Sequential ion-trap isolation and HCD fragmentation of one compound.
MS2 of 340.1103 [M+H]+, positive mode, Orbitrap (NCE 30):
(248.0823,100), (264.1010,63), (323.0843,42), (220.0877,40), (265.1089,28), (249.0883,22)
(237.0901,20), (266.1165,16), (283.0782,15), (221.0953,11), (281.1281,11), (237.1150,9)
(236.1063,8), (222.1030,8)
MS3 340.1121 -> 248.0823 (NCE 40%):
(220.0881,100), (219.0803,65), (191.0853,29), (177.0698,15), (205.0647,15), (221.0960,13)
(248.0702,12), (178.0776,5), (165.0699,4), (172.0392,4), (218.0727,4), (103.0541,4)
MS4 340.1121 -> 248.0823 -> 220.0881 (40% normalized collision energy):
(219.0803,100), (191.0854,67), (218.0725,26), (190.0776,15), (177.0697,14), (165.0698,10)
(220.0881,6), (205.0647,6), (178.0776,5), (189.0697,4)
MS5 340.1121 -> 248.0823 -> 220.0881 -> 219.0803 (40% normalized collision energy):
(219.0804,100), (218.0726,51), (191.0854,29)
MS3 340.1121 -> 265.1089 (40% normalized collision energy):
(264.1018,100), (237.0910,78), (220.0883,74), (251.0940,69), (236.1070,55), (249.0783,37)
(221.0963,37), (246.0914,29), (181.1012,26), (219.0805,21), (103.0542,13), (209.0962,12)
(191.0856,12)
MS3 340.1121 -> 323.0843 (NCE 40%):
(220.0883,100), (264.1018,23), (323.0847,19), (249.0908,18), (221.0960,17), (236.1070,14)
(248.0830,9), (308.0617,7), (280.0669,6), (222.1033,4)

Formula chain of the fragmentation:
C18H18N3O2S+ -(CH3N2S)-> C17H15NO2+
C18H18N3O2S+ -(H3N)-> C18H15N2O2S+
{"formula": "C18H17N3O2S", "smiles": "COc1cc2c(-c3ccccc3)c(C)oc2cc1C=NNC(N)=S"}
